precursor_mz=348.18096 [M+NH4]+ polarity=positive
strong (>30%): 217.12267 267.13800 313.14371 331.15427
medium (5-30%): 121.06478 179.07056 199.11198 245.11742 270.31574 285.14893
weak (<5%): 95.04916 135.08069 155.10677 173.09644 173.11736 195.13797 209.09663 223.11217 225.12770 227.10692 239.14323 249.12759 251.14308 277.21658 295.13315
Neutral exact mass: 330.1467
Candidate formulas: C12H22N6O3S (-0.8 ppm), C15H18F4N4 (+1.1 ppm), C12H28ClN2O4P (-1.2 ppm), C19H22O5 (+1.2 ppm), C12H20ClFN8 (-3.7 ppm); 25 CHNOPSFCl formulas within 5 ppm
MolecularFormula: C19H22O5
Ion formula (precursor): C19H26NO5+
For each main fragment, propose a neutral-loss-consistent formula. 331.15427 C19H23O5+; 313.14371 C19H21O4+; 267.13800 C18H19O2+; 245.11742 C15H17O3+; 217.12267 C14H17O2+
Neutral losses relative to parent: H3N (ammonia from the adduct) to 331.15427
NPClassifier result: Terpenoids > Diterpenoids
What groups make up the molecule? lactone, ketone, alcohol, furan
Name: 5'-(furan-3-yl)-4a-hydroxy-4,7-dimethylspiro[5,6,7,8a-tetrahydro-1H-naphthalene-8,3'-oxolane]-2,2'-dione
Give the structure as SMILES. CC1=CC(=O)CC2C1(O)CCC(C)C21CC(c2ccoc2)OC1=O
Where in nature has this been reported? Croton schiedeanus
Instrument: Orbitrap ID-X
Energy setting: NCE 20
